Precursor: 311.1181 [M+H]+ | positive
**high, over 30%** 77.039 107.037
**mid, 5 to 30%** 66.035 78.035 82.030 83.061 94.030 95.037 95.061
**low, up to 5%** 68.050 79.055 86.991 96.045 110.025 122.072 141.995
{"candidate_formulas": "C13H18N4O3S (+2.8 ppm), C16H14F4N2 (+4.9 ppm), C15H16F2N2O3 (-6.7 ppm), C8H16F2N8OS (-8.9 ppm); 46 CHNOPSFCl formulas within 10 ppm", "formula": "C13H18N4O3S", "smiles": "c1(OCC)ccc(S(=O)(=O)NCCn2cc(C)cn2)cn1", "instrument": "Bruker timsTOF Pro 2", "collision_energy": "60 eV", "ccs": "173.1"}
